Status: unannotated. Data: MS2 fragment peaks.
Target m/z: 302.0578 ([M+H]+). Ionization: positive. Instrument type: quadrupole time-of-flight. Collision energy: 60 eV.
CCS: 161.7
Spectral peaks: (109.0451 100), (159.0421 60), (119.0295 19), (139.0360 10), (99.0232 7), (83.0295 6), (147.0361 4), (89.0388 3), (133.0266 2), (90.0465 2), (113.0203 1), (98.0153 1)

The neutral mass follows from [M+H]+ as 302.0578 - 1.0073 = 301.0505 Da.
Formula: C12H10F3N3OS, +2.8 ppm, RDBE 8 (one of 56 candidates at 10 ppm).
Breaking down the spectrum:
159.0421 C8H6F3+, loss of C4H5N3OS
119.0295 C8H4F+, loss of C4H7F2N3OS
109.0451 C7H6F+, loss of C5H5F2N3OS
99.0232 C8H3+, loss of C4H8F3N3OS
Substructure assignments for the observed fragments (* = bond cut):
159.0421 *Cc1cccc(C(F)(F)F)c1
Compound: CN(Cc1cccc(C(F)(F)F)c1)C(=O)c1cnsn1; Formula: C12H10F3N3OS
